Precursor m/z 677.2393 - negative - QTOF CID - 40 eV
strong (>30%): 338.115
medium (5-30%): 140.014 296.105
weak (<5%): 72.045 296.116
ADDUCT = [2M-H]-
FORMULA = C15H18FN3O5
PRECURSOR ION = C30H35F2N6O10-
FRAGMENTS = 296.105 C13H15FN3O4-
SMILES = CC(=O)N(CC(=O)O)CC1CN(C(=O)c2cncc(F)c2)CCO1
